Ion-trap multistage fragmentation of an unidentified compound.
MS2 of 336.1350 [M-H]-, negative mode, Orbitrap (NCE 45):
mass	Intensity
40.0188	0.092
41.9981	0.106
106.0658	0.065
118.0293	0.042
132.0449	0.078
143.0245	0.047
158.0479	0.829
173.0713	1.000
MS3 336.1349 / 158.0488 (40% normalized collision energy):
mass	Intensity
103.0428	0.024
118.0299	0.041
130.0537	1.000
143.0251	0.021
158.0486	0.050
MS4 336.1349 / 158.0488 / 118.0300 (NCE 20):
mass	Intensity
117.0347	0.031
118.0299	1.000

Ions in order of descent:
C19H18N3O3-, minus C10H12NO2 gives C9H6N2O-, minus C2H2N gives C7H4NO-
What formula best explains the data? C19H19N3O3. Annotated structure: COc1cccc(-c2cc(C(=O)Nc3cc(CO)ccc3C)[nH]n2)c1.
